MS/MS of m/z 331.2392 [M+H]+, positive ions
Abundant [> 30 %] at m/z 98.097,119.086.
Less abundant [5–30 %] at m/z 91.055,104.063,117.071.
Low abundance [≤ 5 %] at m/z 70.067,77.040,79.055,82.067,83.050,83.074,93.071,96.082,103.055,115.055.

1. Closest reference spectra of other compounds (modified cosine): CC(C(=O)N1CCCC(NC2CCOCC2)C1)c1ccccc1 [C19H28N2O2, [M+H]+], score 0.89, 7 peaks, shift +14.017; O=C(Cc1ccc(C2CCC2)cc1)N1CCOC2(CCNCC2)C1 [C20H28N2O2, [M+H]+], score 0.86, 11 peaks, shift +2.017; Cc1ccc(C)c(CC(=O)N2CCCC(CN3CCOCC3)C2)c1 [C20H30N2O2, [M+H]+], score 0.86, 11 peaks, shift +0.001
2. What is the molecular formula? C20H30N2O2
3. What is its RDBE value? 7
4. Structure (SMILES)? Cc1ccc(C)c(CC(=O)NC2CCN(CC3CCOC3)CC2)c1
5. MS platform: Bruker timsTOF Pro 2
6. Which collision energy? 60 eV
